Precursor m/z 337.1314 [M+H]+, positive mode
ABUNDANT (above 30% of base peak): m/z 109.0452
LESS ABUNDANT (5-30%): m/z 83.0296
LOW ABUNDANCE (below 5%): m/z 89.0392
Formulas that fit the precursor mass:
C9H23Cl2FN6O2 (-0.7 ppm), C15H17FN4O4 (+2.2 ppm), C17H21ClF4 (-7.9 ppm); 65 CHNOPSFCl formulas within 10 ppm
From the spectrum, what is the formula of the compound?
C15H17FN4O4
Assign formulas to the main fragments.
109.0452 C7H6F+
Which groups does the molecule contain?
carboxylic acid; amide; methoxy; benzene ring; aryl fluoride
Translate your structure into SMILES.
COC(C)(C(=O)O)C(=O)Nc1nnn(Cc2ccccc2F)c1C
Identify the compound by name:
2-({1-[(2-fluorophenyl)methyl]-5-methyl-1H-1,2,3-triazol-4-yl}carbamoyl)-2-methoxy-2-methylacetic acid
Instrument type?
Bruker timsTOF Pro 2
Which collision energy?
60 eV
Collision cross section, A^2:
178.8
